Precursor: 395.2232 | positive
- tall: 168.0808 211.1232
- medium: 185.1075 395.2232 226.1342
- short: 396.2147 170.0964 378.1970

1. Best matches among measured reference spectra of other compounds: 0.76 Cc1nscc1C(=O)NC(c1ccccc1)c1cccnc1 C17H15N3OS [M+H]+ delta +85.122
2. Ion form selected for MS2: [M+H]+
3. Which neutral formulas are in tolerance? C26H26N4 (+0.4 ppm), C18H36ClN2O3P (+1.8 ppm), C12H29F3N6O5 (+2.0 ppm), C19H32F2O6 (-2.0 ppm), C18H30N6O2S (+2.1 ppm); 31 CHNOPSFCl formulas within 5 ppm
4. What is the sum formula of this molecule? C26H26N4
5. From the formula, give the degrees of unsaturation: 16
6. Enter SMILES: c1ccc(-c2ccc(CNCCNCc3ccc(-c4ccccn4)cc3)cc2)nc1
7. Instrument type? Orbitrap ID-X
8. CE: 20% (normalized)
